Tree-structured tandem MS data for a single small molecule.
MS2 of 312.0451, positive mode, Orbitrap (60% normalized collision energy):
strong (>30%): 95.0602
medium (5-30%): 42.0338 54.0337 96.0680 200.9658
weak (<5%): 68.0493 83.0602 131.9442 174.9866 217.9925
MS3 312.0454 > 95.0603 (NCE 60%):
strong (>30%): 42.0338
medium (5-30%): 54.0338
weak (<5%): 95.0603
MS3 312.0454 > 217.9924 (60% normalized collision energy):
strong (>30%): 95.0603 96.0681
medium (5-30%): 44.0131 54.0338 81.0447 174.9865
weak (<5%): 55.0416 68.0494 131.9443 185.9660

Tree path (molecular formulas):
C11H15BrN5O+ -(C6H8BrN3O)-> C5H7N2+
C11H15BrN5O+ -(C5H6N2)-> C6H9BrN3O+
Adduct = [M+H]+
Formula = C11H14BrN5O
Smiles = C(NC(=O)c1c(Br)c(C)nn1C)c1cnn(C)c1
